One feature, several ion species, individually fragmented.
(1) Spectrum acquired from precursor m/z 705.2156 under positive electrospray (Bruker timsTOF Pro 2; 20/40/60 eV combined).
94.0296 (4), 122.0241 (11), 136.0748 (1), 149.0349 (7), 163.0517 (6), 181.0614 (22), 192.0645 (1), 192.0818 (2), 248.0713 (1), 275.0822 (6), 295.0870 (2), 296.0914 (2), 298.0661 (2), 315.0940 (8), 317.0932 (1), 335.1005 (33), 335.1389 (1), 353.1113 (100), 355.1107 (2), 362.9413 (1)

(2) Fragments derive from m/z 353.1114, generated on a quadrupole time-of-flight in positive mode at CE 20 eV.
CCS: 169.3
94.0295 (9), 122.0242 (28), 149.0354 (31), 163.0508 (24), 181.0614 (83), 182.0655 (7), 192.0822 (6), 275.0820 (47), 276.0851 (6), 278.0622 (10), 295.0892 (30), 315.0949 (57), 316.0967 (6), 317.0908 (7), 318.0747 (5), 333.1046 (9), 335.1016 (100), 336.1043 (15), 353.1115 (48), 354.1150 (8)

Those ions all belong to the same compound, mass 352.1042 from 705.2156 as [2M+H]+, 352.1041 from 353.1114 as [M+H]+.
Formula	C17H15F3N2O3
Fragments	from the [2M+H]+ precursor, 353.1113 C17H16F3N2O3+; 335.1005 C17H14F3N2O2+; 315.0940 C17H13F2N2O2+; 149.0349 C7H5N2O2+; 122.0241 C6H4NO2+
Smiles	O=C(c1cccc(=O)[nH]1)N1CC(O)CC1c1ccccc1C(F)(F)F
Name	6-{4-hydroxy-2-[2-(trifluoromethyl)phenyl]pyrrolidine-1-carbonyl}-1,2-dihydropyridin-2-one
